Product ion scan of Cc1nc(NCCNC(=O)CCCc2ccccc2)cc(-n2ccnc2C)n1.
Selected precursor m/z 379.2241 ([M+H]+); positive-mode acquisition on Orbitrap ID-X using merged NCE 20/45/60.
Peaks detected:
379.224, 100 = C21H27N6O+; 216.124, 19 = C11H14N5+; 91.054, 15 = C7H7+; 190.108, 14 = C9H12N5+; 233.151, 14 = C11H17N6+; 83.060, 11 = C4H7N2+; 190.123, 11 = C12H16NO+; 129.070, 9 = C10H9+
